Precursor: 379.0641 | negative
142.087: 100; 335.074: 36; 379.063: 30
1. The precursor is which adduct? [M-H]-
2. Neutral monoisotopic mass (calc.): 380.0710
3. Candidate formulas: C16H17ClN4O3S (+1.0 ppm), C9H20Cl2FN6O3P (+4.8 ppm), C13H23ClF2O4S2 (+5.1 ppm), C14H14ClFN8S (-5.5 ppm); 184 CHNOPSFCl formulas within 10 ppm
4. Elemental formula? C16H17ClN4O3S
5. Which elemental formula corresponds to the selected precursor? C16H16ClN4O3S-
6. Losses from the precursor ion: CO2 (carbon dioxide) to 335.074
7. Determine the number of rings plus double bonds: 10
8. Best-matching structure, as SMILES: O=C(O)CC1CCCN(C(=O)Nc2nnc(-c3cccc(Cl)c3)s2)C1
9. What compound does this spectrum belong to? 2-(1-{[5-(3-chlorophenyl)-1,3,4-thiadiazol-2-yl]carbamoyl}piperidin-3-yl)acetic acid
10. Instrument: Bruker timsTOF Pro 2
11. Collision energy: 20 eV
12. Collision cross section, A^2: 190.9
